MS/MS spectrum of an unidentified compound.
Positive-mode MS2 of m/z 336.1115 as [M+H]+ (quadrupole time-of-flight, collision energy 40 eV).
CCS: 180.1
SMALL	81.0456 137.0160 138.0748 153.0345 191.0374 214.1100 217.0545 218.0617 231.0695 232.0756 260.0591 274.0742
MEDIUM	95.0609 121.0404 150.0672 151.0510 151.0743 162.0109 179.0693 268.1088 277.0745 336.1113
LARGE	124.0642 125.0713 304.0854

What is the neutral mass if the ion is [M+H]+? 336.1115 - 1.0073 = 335.1042 Da.
Within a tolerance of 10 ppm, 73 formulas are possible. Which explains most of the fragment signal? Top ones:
C11H15F2N5O5 +0.3 ppm, 79%
C9H18ClN9OS -0.4 ppm, 84%
C16H18ClN3O3 +1.7 ppm, 88%
C15H18N3O4P +2.2 ppm, 77%
C14H14FN5O4 +3.7 ppm, 78%
Fragment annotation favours C16H18ClN3O3, with a +1.7 ppm error and RDBE of 9.
Main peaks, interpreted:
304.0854 C15H15ClN3O2+, loss of methanol (CH4O)
277.0745 C14H14ClN2O2+, loss of C2H5NO
162.0109 C9H5ClN+, loss of C7H14N2O3
151.0510 C7H7N2O2+, loss of C9H12ClNO
125.0713 C6H9N2O+, loss of C10H10ClNO2
121.0404 C6H5N2O+, loss of C10H14ClNO2
95.0609 C5H7N2+, loss of C11H12ClNO3
Which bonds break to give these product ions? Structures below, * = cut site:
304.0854 *C(CNC(=O)c1cnc2n1CCOC2)c1ccccc1Cl
151.0510 *C(=O)c1cnc2n1CCOC2
125.0713 *c1cnc2n1CCOC2
121.0404 *c1cnc2n1CCOC2
The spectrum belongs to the C16H18ClN3O3 compound COC(CNC(=O)c1cnc2n1CCOC2)c1ccccc1Cl.
